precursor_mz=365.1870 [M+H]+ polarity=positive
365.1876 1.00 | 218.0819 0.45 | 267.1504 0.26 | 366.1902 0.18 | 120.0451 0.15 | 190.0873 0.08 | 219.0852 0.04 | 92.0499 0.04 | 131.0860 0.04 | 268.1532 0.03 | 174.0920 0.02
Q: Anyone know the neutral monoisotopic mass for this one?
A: 364.1787
Q: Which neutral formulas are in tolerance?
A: C22H24N2O3 (+2.8 ppm), C16H25N6O2P (+5.7 ppm), C17H22F2N6O (-7.1 ppm), C16H29ClN2O5 (+8.9 ppm); 58 CHNOPSFCl formulas within 10 ppm
Q: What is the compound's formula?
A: C22H24N2O3
Q: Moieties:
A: amide; benzene ring
Q: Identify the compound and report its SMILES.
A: Cc1cccc2c1CCN(C(=O)c1cccc(NC(=O)C3CCCO3)c1)C2
Q: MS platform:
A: Bruker timsTOF Pro 2
Q: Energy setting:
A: stepped 20/40/60 eV
Q: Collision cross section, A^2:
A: 195.0
